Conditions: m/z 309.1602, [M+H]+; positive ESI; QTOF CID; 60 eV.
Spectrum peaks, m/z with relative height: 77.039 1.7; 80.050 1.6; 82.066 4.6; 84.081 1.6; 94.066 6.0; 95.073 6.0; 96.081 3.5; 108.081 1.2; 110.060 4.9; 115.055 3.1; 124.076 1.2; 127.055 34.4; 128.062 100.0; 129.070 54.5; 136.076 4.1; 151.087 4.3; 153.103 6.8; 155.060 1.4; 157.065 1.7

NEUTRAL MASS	308.1525
PRECURSOR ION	C19H21N2O2+
FRAGMENTS	153.103 C8H13N2O+, 129.070 C10H9+, 128.062 C10H8+, 127.055 C10H7+, 94.066 C6H8N+
FORMULA	C19H20N2O2
RDBE	11
GROUPS	amide, benzene ring, piperidine
SMILES	O=C(C1C2Cc3ccccc3C21)N1CCC(c2ncco2)CC1
NAME	1-{1H,1aH,6H,6aH-cyclopropa[a]indene-1-carbonyl}-4-(1,3-oxazol-2-yl)piperidine
